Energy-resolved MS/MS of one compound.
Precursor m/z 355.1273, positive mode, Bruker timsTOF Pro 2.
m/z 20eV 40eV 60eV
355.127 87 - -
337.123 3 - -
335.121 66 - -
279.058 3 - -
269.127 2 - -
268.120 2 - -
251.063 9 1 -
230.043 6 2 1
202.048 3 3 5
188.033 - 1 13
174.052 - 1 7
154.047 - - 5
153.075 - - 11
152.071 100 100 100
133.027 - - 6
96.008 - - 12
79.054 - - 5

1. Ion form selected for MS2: [M+H]+
2. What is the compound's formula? C17H17F3N2O3
3. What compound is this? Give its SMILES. CC(C)(C)c1cc(C(=O)N2CCOc3ccc(C(F)(F)F)cc32)no1
